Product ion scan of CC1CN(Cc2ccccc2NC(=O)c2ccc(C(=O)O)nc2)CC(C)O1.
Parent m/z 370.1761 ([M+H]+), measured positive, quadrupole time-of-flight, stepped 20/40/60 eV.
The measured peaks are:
Dominant [over 30%] | 132.0449,211.0871,326.1867,370.1767
Intermediate [5 to 30%] | 78.0339,106.0291,116.1074,133.0766,166.0657,183.0916,209.0713,255.0766
